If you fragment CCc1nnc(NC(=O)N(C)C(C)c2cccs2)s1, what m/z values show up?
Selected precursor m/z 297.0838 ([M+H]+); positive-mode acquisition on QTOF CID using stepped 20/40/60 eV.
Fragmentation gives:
abundant (> 30 %) | 111.027 [C6H7S+]	130.044 [C4H8N3S+]	156.024 [C5H6N3OS+]	297.085 [C12H17N4OS2+]
less abundant (5–30 %) | 77.040	113.018 [C4H5N2S+]	187.066 [C6H11N4OS+]
low abundance (≤ 5 %) | 75.003
CCS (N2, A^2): 167.1
